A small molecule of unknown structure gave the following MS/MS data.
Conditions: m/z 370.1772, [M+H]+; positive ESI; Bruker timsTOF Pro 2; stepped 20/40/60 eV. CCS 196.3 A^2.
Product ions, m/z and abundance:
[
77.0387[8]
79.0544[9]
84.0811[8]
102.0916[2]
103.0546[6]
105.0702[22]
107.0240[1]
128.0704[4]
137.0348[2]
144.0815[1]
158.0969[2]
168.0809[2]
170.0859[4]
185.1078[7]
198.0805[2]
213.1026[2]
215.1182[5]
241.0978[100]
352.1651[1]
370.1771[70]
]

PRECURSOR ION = C20H24N3O4+
FRAGMENTS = 241.0978 C14H13N2O2+, 215.1182 C13H15N2O+, 185.1078 C12H13N2+, 105.0702 C8H9+, 103.0546 C8H7+, 84.0811 C5H10N+, 79.0544 C6H7+, 77.0387 C6H5+
DIAGNOSTIC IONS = 84.0811 = tetrahydropyridinium (piperidine type), 77.0387 = phenyl
FORMULA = C20H23N3O4
RDBE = 11
SMILES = Cc1cccc(Oc2ncccc2NC(=O)C(=O)N2CCCC(O)C2)c1C
